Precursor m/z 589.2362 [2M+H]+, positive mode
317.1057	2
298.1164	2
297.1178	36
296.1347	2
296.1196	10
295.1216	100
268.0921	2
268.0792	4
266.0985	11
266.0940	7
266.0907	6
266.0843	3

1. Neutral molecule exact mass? 294.1135
2. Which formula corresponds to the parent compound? C15H19ClN2O2
3. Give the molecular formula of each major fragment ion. 295.1216 C15H20ClN2O2+, 266.0940 C14H17ClNO2+
4. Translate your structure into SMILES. c1c(OCC(=O)NC2C3CNCC32)cc(C)c(Cl)c1C
5. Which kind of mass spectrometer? Bruker timsTOF Pro 2
6. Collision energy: 20 eV
